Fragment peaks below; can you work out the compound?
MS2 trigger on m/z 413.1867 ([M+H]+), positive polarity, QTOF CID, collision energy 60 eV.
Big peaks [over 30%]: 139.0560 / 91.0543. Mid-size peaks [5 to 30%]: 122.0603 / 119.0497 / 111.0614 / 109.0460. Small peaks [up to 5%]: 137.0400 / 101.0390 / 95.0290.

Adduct [M+H]+ -> M = 413.1867 - 1.0073 = 412.1794 Da
127 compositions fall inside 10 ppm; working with C23H25FN2O4 (-1.0 ppm; RDBE 12).
The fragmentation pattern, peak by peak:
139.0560 C8H8FO+, loss of C15H18N2O3
122.0603 C7H8NO+, loss of C16H18FNO3
119.0497 C8H7O+, loss of C15H19FN2O3
111.0614 C7H8F+, loss of C16H18N2O4
109.0460 C7H6F+, loss of C16H20N2O4; fluorobenzyl
95.0290 C6H4F+, loss of C17H22N2O4
91.0543 C7H7+, loss of C16H19FN2O4; benzyl/tropylium
Annotated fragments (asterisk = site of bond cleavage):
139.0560 *Oc1ccc(C(*)C)cc1F
119.0497 *CCOc1ccccc1*
95.0290 *c1ccc(*)c(F)c1
Our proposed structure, CC(NC(=O)CN1C(=O)CCOc2ccccc21)c1ccc(OCC2CC2)c(F)c1, matches the formula C23H25FN2O4.
